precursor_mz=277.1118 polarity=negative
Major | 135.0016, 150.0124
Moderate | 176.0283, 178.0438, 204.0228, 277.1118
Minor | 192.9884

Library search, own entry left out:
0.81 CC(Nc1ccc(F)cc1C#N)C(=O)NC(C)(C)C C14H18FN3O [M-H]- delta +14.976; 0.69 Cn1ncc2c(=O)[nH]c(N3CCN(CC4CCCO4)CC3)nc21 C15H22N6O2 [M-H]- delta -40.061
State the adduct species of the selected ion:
[M-H]-
Exact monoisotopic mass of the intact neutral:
278.1201
Possible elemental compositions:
C10H16F2N4O3 (+0.1 ppm), C13H18N4OS (-3.8 ppm), C14H24Cl2O (-4.8 ppm); 12 CHNOPSFCl formulas within 5 ppm
Formula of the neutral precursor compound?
C13H18N4OS
Identify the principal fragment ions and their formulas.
204.0228 C9H6N3OS-, 178.0438 C8H8N3S-, 176.0283 C8H6N3S-, 150.0124 C6H4N3S-, 135.0016 C6H3N2S-
What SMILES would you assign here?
C(C)(C)(C)NC(=O)C(C)Nc1ncnc2ccsc12
MS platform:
Orbitrap ID-X
Which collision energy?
45% (normalized)
